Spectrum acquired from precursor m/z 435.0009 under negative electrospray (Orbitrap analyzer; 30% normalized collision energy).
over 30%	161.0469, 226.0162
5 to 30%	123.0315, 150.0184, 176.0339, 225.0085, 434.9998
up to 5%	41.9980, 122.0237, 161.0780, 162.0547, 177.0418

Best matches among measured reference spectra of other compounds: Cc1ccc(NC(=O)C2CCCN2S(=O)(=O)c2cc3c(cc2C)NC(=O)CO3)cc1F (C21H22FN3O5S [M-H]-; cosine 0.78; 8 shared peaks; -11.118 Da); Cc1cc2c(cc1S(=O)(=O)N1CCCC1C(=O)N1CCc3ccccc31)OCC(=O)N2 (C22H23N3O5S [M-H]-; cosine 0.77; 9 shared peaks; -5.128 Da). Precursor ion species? [M-H]-. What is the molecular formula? C18H17BrN2O4S. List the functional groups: lactam, aniline nitrogen, sulfonamide, benzene ring, aryl bromide. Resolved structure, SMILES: Cc1cc2c(cc1S(=O)(=O)N1CCCc3cc(Br)ccc31)NC(=O)CO2.
